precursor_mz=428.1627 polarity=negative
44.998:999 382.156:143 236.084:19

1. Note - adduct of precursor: [M+HCOO]-
2. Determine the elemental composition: C21H22FN3O3
3. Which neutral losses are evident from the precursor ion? CH2O2 (formic acid from the adduct) to 382.156
4. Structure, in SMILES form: O=C(CN1CCN(c2ccc(F)cc2)C1=O)NCC1Cc2ccccc2CO1
5. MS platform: Orbitrap ID-X
6. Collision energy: 20% (normalized)
